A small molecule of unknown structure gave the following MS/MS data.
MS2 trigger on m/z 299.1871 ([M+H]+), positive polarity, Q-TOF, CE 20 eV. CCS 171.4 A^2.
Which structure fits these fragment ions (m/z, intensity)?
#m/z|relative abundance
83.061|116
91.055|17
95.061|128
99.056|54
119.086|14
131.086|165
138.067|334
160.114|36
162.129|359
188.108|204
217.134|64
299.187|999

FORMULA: C17H22N4O
SMILES: c1cccc(C2(CN(C)C(=O)NCc3ccnn3C)CC2)c1
